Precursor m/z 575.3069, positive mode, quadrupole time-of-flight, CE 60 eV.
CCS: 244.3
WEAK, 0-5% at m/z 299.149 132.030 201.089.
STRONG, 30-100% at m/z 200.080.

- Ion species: [2M+Na]+
- Mass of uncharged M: 276.1586
- Neutral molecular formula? C14H20N4O2
- Major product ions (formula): 200.080 C9H11N3NaO+
- Sum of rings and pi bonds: 7
- Which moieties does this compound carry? nitrile; urea; pyridine
- Inferred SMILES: CC(C)(C)NC(=O)Nc1ncccc1OCCCC#N
